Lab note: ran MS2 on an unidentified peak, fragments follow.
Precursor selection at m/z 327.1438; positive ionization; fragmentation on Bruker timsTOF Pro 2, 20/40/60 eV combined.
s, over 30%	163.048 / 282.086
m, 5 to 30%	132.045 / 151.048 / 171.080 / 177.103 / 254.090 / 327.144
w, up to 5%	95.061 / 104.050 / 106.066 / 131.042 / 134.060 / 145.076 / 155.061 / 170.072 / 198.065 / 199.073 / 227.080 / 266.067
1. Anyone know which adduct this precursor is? [M+H]+
2. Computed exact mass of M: 326.1354
3. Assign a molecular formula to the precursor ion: C15H18F3N4O+
4. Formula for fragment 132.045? C8H6NO+
5. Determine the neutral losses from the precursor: C2H7N (dimethylamine or ethylamine) to 282.086
6. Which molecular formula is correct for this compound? C15H17F3N4O
7. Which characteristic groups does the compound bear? amide; aniline nitrogen; benzene ring; imidazole; trifluoromethyl
8. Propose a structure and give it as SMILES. C(=O)(c1cccc(NCc2nccn2CC(F)(F)F)c1)N(C)C
